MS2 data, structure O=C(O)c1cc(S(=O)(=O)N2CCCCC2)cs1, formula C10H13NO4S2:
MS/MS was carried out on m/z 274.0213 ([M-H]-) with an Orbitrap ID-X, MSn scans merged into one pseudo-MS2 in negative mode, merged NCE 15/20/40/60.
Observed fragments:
mz <- c(56.980, 63.962, 64.970, 80.980, 81.988, 82.066, 82.996, 146.028, 146.958, 148.043, 230.031, 274.020)
intensity <- c(10, 35, 18, 8, 8, 2, 100, 8, 90, 9, 99, 6)
